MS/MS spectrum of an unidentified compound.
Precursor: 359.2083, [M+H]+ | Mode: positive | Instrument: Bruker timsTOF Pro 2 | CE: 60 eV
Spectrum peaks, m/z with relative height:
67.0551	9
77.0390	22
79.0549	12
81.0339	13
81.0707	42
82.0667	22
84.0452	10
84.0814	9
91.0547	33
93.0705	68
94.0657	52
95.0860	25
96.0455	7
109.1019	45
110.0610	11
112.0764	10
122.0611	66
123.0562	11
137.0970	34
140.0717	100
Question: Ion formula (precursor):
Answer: C19H27N4O3+
Question: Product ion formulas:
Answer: 122.0611 C7H8NO+, 94.0657 C6H8N+, 93.0705 C7H9+
Question: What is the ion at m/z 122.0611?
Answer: C7H8NO+
Question: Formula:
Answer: C19H26N4O3
Question: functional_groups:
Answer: amide, lactam
Question: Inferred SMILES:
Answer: Cc1noc(C2CC(=O)N(C3CN(C(=O)C=C4CCC(C)CC4)C3)C2)n1
